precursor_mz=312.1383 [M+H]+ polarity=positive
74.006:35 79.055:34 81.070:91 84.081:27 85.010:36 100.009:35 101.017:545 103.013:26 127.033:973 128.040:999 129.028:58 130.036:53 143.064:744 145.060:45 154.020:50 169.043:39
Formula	C14H21N3O3S
Fragments	143.064 C6H11N2S+; 128.040 C5H8N2S+; 127.033 C5H7N2S+
Smiles	CC(C)c1cnc(NC(=O)NC2CCC(C(=O)O)CC2)s1
Instrument	Bruker timsTOF Pro 2
Collision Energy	60 eV
Ccs	173.5
